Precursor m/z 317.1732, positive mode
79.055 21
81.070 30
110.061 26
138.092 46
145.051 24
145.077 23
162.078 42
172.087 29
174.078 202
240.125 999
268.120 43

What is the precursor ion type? [M+H]+. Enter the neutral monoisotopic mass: 316.1648. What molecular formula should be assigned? C15H20N6O2. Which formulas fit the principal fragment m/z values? 240.125 C13H14N5+, 174.078 C8H8N5+, 138.092 C8H12NO+. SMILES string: c1cnn(-c2cncc(N3CCCC(O)(CC(=O)NC)C3)n2)c1. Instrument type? Bruker timsTOF Pro 2. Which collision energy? 40 eV. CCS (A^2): 167.1.
